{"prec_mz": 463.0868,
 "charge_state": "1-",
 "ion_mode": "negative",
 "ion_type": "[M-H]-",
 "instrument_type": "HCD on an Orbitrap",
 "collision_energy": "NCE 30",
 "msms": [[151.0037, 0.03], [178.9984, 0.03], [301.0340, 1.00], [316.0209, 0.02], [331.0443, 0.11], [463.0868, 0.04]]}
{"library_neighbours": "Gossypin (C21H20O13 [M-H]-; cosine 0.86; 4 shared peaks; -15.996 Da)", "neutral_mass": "464.0955", "formula": "C21H20O12", "neutral_losses": "C5H8O4 (an anhydropentose) to 331.0443; C6H10O5 (an anhydrohexose) to 301.0340", "diagnostic_ions": "151.0037 = flavonoid A-ring RDA ion (1,3A-)", "rdbe": "12", "np_class": "Shikimates and Phenylpropanoids > Flavonoids > Flavonols", "smiles": "O=c1c(O)c(-c2ccc(O)c(OC3OC(CO)C(O)C(O)C3O)c2)oc2cc(O)cc(O)c12", "name": "quercetin-3'-glucoside", "reported_from": "Gossypium hirsutum, Gossypium arboreum"}
